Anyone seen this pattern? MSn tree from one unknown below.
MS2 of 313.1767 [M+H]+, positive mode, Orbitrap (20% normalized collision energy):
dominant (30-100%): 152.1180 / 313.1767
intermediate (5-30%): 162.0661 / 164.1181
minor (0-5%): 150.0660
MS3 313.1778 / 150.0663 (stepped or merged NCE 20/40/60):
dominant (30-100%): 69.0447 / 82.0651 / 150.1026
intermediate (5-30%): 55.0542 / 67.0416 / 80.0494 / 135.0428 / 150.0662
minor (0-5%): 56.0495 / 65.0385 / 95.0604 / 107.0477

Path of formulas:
C16H21N6O+, minus C9H13N3 gives C7H8N3O+
Molecular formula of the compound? C16H20N6O
Structural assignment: COc1ccc2[nH]c(CN3CCC(c4ncc[nH]4)CC3)nc2n1
